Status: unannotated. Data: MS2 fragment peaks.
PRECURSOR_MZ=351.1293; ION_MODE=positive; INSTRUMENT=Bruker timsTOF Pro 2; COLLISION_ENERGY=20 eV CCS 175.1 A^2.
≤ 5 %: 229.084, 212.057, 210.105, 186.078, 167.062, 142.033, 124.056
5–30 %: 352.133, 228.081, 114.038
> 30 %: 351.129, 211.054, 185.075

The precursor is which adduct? [M+H]+. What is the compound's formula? C16H19FN4O2S. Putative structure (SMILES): Cc1csc(C2CN(C(=O)NC(C)c3cncc(F)c3)CCO2)n1.
